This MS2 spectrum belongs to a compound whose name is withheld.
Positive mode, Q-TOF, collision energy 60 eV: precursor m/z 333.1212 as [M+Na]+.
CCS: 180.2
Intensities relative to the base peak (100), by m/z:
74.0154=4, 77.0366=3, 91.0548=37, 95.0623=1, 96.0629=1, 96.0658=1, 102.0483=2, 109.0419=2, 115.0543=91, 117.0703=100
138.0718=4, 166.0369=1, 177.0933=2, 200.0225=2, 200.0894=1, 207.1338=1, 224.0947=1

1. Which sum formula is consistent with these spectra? C18H18N2O3
2. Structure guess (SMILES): COC(=O)c1cccc(C(=O)N(C)C2CCc3ccccc32)n1
3. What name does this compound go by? methyl 6-[(2,3-dihydro-1H-inden-1-yl)(methyl)carbamoyl]pyridine-2-carboxylate
